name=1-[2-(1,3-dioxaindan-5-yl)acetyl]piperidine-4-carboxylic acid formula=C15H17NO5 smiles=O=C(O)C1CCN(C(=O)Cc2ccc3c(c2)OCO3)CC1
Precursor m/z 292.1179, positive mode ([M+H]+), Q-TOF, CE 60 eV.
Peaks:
Major [30-100%]: 77.039 105.034 135.045
Moderate [5-30%]: 79.055 84.081 112.076
Minor [0-5%]: 107.049
CCS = 167.1
